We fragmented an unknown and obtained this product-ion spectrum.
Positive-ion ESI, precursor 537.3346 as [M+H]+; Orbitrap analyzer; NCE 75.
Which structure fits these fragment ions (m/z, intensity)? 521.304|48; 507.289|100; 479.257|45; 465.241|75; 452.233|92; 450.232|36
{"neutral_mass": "536.3264", "precursor_ion": "C33H41N6O+", "fragments": "521.304 C32H37N6O+, 507.289 C31H35N6O+, 479.257 C29H31N6O+, 465.241 C28H29N6O+, 452.233 C27H28N6O+", "formula": "C33H40N6O", "groups": "phenol, tertiary amine, aniline nitrogen, benzene ring, piperazine, imidazole", "smiles": "CN1CCN(c2ccc3nc(-c4ccc5nc(-c6cc(C(C)(C)C)c(O)c(C(C)(C)C)c6)[nH]c5c4)[nH]c3c2)CC1"}
